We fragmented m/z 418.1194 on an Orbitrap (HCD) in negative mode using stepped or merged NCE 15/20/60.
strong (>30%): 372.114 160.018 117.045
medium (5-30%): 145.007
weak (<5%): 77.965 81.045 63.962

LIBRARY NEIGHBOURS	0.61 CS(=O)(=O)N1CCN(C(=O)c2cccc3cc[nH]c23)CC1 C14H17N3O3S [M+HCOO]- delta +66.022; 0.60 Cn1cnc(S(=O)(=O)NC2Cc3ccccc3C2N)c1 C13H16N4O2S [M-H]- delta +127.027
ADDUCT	[M+HCOO]-
CANDIDATE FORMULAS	C17H19N5O3S (+0.9 ppm), C12H20ClN9OS (+3.2 ppm), C16H24ClN3O3S (-4.0 ppm), C10H22ClFN7O3P (+4.7 ppm); 48 CHNOPSFCl formulas within 5 ppm
FORMULA	C17H19N5O3S
FRAGMENTS	372.114 C17H18N5O3S-, 145.007 C4H5N2O2S-, 117.045 C7H5N2-
SMILES	C1CC(C(=O)Nc2cccc(C#N)c2)CCN1S(=O)(=O)c1cn(C)cn1
